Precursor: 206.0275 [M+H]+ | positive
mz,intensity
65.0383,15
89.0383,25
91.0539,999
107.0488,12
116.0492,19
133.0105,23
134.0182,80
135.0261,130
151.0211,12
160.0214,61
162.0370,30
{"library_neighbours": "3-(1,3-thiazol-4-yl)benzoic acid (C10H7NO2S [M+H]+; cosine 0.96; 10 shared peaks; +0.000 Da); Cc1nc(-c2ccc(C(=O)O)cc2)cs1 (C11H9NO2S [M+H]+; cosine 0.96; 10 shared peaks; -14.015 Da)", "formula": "C10H7NO2S", "fragments": "160.0214 C9H6NS+", "neutral_losses": "CH2O2 (formic acid (or H2O + CO)) to 160.0214", "groups": "carboxylic acid; benzene ring; thiazole", "smiles": "O=C(O)c1ccc(-c2cscn2)cc1", "instrument": "Orbitrap ID-X", "collision_energy": "NCE 60"}
